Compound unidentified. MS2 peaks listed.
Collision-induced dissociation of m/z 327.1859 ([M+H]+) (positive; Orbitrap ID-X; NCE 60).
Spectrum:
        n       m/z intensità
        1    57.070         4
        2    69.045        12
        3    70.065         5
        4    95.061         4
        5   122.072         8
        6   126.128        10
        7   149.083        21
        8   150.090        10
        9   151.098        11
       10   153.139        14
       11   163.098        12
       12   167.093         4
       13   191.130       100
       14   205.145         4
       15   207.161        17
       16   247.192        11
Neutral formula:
C15H26N4O2S
Write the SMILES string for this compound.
C=CCn1c(CS(C)(=O)=O)nnc1N1CCC(C(C)(C)C)C1
